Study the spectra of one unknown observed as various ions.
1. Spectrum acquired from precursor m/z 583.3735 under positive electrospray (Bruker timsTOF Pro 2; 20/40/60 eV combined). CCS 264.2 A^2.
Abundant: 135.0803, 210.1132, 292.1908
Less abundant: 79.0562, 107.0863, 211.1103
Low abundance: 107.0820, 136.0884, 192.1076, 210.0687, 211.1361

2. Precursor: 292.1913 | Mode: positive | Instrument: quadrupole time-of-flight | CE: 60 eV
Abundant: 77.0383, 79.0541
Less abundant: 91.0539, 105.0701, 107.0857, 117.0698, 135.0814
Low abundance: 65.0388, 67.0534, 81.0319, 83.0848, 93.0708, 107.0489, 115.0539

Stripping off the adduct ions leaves 291.1831 from 583.3735 as [2M+H]+, 291.1840 from 292.1913 as [M+H]+.
{"formula": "C17H25NO3", "fragments": "from the [2M+H]+ precursor, 292.1908 C17H26NO3+; 210.1132 C11H16NO3+; 135.0803 C9H11O+; 107.0863 C8H11+; 79.0562 C6H7+", "smiles": "O=C(CNC(=O)C1C2C3CCC(C3)C12)OC1CCCCC1"}
